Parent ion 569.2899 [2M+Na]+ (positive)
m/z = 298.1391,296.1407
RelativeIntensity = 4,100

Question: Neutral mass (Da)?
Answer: 273.1511
Question: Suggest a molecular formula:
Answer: C12H23N3O2S
Question: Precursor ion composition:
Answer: C24H46N6NaO4S2+
Question: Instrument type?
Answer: Bruker timsTOF Pro 2
Question: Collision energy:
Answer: 20/40/60 eV combined
Question: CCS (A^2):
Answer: 240.8
